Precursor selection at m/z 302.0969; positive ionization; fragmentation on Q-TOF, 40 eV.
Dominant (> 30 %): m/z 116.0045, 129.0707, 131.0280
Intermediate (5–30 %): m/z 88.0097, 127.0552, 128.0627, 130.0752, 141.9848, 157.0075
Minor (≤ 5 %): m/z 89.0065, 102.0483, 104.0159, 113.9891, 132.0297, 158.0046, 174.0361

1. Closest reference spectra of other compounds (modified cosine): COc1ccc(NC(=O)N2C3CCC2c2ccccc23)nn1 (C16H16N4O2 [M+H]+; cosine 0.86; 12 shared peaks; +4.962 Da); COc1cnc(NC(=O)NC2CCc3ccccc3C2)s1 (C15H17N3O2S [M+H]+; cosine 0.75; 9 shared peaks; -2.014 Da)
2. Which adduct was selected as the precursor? [M+H]+
3. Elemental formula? C15H15N3O2S
4. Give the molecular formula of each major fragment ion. 157.0075 C5H5N2O2S+, 141.9848 C4H2N2O2S+, 131.0280 C4H7N2OS+, 129.0707 C10H9+, 128.0627 C10H8+, 127.0552 C10H7+, 116.0045 C3H4N2OS+, 88.0097 C2H4N2S+
5. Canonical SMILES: COc1cnc(NC(=O)N2C3CCC2c2ccccc23)s1
6. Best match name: N-(5-methoxy-1,3-thiazol-2-yl)-11-azatricyclo[6.2.1.0,2,7]undeca-2,4,6-triene-11-carboxamide
